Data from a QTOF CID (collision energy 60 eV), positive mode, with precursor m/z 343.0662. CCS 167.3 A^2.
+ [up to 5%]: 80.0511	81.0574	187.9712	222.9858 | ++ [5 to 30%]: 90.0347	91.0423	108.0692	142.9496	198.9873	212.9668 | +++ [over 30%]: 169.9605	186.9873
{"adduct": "[M+H]+", "formula": "C14H19BrN2O3", "smiles": "C(OCCC(=O)Nc1cc(C)c(Br)cn1)C1CCCO1"}
